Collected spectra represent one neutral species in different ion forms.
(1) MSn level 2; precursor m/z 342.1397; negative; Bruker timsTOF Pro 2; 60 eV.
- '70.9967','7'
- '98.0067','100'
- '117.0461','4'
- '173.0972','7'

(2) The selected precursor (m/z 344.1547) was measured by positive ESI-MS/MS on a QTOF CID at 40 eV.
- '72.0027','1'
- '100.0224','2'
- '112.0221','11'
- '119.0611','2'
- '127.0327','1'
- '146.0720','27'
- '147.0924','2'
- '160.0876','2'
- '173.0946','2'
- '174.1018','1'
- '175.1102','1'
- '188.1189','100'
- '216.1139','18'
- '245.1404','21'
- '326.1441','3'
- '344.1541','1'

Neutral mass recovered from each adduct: 343.1470 from 342.1397 as [M-H]-, 343.1474 from 344.1547 as [M+H]+.
{"formula": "C17H21N5OS", "fragments": "from the [M-H]- precursor, 98.0067 C4H4NS-", "smiles": "Cc1csc(CNC(=O)c2cc(C(C)C)nc3c2c(C)nn3C)n1", "name": "1,3-dimethyl-N-[(4-methyl-1,3-thiazol-2-yl)methyl]-6-(propan-2-yl)-1H-pyrazolo[3,4-b]pyridine-4-carboxamide"}
